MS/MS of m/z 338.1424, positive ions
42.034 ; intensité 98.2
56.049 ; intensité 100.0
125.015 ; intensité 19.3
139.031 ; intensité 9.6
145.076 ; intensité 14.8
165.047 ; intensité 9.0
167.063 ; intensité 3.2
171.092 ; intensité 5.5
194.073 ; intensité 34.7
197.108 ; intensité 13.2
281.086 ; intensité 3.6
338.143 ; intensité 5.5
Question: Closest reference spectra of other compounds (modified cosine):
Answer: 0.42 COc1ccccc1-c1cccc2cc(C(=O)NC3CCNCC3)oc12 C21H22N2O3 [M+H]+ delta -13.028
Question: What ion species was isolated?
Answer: [M+H]+
Question: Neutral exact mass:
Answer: 337.1346
Question: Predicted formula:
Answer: C20H20ClN3
Question: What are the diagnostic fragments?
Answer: 125.015 = chlorobenzyl
Question: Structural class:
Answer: Benzene and substituted derivatives / Diphenylmethanes
Question: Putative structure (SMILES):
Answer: Clc1ccc(C2(c3ccc(-c4cn[nH]c4)cc3)CCNCC2)cc1
Question: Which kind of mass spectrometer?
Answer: Orbitrap ID-X
Question: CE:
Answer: NCE 45
